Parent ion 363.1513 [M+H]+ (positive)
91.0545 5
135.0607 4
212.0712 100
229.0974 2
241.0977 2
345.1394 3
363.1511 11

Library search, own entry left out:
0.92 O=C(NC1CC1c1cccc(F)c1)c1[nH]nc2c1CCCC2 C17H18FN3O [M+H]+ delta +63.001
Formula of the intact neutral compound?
C22H19FN2O2
Suggested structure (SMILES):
O=C(NC1CC1c1cccc(F)c1)c1cccn(Cc2ccccc2)c1=O
Common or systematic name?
1-benzyl-N-[2-(3-fluorophenyl)cyclopropyl]-2-oxo-1,2-dihydropyridine-3-carboxamide
Instrument:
Bruker timsTOF Pro 2
Which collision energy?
20 eV
CCS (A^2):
194.5
